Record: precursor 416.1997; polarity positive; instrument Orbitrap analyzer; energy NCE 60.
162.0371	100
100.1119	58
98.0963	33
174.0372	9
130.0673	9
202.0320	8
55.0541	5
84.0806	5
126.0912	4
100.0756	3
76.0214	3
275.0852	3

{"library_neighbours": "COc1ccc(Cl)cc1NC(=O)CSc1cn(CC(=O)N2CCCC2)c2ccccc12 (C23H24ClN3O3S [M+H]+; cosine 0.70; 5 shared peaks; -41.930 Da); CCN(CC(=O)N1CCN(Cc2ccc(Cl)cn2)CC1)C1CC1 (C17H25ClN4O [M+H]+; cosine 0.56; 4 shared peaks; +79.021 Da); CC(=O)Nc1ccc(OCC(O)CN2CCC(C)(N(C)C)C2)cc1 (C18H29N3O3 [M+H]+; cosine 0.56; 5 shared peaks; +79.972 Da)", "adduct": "[M+H]+", "candidate_formulas": "C15H23F6N7 (+1.2 ppm), C22H29N3O3S (-1.3 ppm), C14H31ClFN7O2S (-2.0 ppm), C19H31Cl2N5O (+4.5 ppm); 50 CHNOPSFCl formulas within 5 ppm", "formula": "C22H29N3O3S", "smiles": "O=C(CSc1cn(CC(=O)N2CCOCC2)c2ccccc12)N1CCCCCC1"}
